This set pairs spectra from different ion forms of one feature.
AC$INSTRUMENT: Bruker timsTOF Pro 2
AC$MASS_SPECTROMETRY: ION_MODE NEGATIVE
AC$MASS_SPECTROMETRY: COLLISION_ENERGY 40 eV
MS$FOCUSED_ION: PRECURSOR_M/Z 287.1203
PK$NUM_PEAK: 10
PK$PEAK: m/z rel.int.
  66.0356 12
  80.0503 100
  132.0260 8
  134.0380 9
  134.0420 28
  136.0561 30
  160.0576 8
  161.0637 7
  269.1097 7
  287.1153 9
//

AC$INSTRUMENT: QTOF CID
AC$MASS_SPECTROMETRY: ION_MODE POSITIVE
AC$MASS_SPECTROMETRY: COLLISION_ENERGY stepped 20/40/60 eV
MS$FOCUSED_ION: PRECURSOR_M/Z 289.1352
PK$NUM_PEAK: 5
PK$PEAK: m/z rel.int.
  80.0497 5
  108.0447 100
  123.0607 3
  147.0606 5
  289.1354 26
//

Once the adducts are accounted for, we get 288.1276 from 287.1203 as [M-H]-, 288.1279 from 289.1352 as [M+H]+.
formula: C16H17FN2O2
fragments: from the [M-H]- precursor, 160.0576 C10H7FN-, 136.0561 C8H7FN-, 134.0420 C8H5FN-, 132.0260 C8H3FN-, 80.0503 C5H6N-
smiles: C1C(O)CC(c2ccc(F)cc2)N1C(=O)c1cc[nH]c1C
